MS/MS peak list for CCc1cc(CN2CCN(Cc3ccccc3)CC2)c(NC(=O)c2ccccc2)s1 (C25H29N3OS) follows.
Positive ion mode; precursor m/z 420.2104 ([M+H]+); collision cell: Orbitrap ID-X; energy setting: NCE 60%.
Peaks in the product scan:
TALL (over 30%): 105.033 [C7H5O+]
MEDIUM (5 to 30%): 91.054 [C7H7+], 95.049, 177.139 [C11H17N2+]
SHORT (up to 5%): 77.038 [C6H5+], 85.076 [C4H9N2+], 166.032 [C8H8NOS+]
